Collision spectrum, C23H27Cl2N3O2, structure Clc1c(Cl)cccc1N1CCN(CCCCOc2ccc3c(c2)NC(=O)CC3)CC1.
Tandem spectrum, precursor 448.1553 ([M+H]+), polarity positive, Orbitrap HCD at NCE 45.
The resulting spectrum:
98.096 <75> | 148.076 <15> | 164.070 <28> | 176.071 <80> | 188.003 <13> | 218.117 <13> | 243.045 <12> | 285.092 <100>
